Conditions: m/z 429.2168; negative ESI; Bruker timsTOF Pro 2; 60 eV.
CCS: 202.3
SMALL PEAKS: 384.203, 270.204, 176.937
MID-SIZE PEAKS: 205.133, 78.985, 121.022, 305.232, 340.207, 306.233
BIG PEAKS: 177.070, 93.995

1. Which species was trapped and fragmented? [M+HCOO]-
2. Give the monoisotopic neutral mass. 384.2195
3. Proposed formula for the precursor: C19H33N4O5S-
4. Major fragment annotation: 205.133 C12H17N2O-; 177.070 C6H13N2O2S-; 93.995 CH4NO2S-
5. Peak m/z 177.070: C6H13N2O2S-
6. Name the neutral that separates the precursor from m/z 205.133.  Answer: C7H16N2O4S
7. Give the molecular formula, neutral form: C18H32N4O3S
8. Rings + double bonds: 5
9. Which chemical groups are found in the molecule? primary amine; sulfonamide; urea; piperidine
10. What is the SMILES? C(=O)(NCC1(N)C2CC3CC(C2)CC1C3)NC1CCCN(S(C)(=O)=O)C1
